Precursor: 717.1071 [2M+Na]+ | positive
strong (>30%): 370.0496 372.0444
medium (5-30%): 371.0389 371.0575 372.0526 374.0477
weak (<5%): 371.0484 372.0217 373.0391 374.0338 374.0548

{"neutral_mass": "347.0604", "formula": "C14H16Cl2FN3O2", "precursor_ion": "C28H32Cl4F2N6NaO4+", "instrument": "Bruker timsTOF Pro 2", "collision_energy": "20 eV"}
